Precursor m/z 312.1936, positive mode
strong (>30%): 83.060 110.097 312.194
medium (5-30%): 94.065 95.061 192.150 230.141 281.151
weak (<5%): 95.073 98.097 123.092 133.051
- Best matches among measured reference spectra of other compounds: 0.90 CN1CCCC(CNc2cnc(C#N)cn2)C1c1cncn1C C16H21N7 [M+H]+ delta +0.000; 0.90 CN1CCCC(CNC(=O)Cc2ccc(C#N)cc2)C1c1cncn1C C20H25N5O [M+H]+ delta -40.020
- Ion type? [M+H]+
- Possible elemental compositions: C16H21N7 (+1.5 ppm), C15H31ClFNS (+4.3 ppm), C12H29N3O4S (-5.0 ppm), C10H23F2N7O2 (-5.8 ppm), C9H26N7O3P (+9.2 ppm); 20 CHNOPSFCl formulas within 10 ppm
- Deduce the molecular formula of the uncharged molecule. C16H21N7
- Give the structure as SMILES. c1cnc(C#N)c(NCC2CCCN(C)C2c2cncn2C)n1
- Proposed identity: 3-({[(2R,3S)-1-methyl-2-(1-methyl-1H-imidazol-5-yl)piperidin-3-yl]methyl}amino)pyrazine-2-carbonitrile
- Which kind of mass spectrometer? Bruker timsTOF Pro 2
- Which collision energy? 20/40/60 eV combined
- Collision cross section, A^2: 170.9
